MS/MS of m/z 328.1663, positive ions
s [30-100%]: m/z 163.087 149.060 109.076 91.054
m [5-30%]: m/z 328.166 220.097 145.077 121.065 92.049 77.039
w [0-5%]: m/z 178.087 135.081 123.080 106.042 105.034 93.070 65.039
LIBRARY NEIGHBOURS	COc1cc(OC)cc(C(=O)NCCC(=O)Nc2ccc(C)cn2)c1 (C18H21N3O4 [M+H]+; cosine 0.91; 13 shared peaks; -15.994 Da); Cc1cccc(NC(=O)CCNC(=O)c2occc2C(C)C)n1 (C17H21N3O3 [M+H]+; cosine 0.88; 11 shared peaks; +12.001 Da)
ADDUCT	[M+H]+
CANDIDATE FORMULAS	C18H21N3O3 (+2.2 ppm), C16H23F2N3S (+2.9 ppm), C13H22ClN7O (+4.9 ppm); 36 CHNOPSFCl formulas within 10 ppm
FORMULA	C18H21N3O3
DIAGNOSTIC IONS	105.034 = benzoyl; 77.039 = phenyl
SMILES	COc1cc(C(=O)NCCC(=O)Nc2ccc(C)cn2)ccc1C
INSTRUMENT	Bruker timsTOF Pro 2
COLLISION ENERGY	stepped 20/40/60 eV
CCS	184.3
